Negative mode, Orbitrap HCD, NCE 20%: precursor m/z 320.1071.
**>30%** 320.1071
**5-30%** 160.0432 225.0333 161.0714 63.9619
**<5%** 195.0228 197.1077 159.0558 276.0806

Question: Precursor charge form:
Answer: [M-H]-
Question: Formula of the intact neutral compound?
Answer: C15H19N3O3S
Question: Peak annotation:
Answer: 225.0333 C9H9N2O3S-, 161.0714 C9H9N2O-, 160.0432 C6H10NO2S-
Question: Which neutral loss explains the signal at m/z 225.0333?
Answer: C6H9N
Question: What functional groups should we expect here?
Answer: alcohol; aniline nitrogen; nitrile; sulfonamide; benzene ring; piperidine
Question: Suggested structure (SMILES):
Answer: N#Cc1ccc(S(=O)(=O)N2CCCC3CC32)c(NCCO)c1
